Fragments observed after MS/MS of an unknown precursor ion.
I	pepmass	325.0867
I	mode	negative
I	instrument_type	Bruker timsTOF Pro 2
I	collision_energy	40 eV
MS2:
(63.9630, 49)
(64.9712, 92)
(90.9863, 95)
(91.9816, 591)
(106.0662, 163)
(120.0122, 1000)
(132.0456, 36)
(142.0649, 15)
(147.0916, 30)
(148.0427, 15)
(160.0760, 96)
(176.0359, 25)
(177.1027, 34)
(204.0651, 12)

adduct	[M-H]-
precursor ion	C14H17N2O5S-
fragments	120.0122 C3H6NO2S-, 106.0662 C7H8N-, 91.9816 CH2NO2S-
formula	C14H18N2O5S
rdbe	7
smiles	Cc1ccc(C(=O)O)cc1NC(=O)CCN1CCCS1(=O)=O
